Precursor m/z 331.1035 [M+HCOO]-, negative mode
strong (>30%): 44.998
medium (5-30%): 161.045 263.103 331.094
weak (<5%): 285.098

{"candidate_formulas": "C13H18O7 (+0.2 ppm), C8H15N8O2P (-0.9 ppm), C10H19FO8 (-3.8 ppm); 19 CHNOPSFCl formulas within 5 ppm", "formula": "C13H18O7", "fragments": "161.045 C6H9O5-; 44.998 CHO2-", "class": "Organooxygen compounds", "np_class": "Shikimates and Phenylpropanoids; Phenylpropanoids (C6-C3); Cinnamic acids and derivatives", "name": "Methylarbutin", "smiles": "COc1ccc(OC2OC(CO)C(O)C(O)C2O)cc1", "reported_from": "Arctostaphylos uva-ursi", "instrument": "Orbitrap ID-X", "collision_energy": "NCE 15%"}
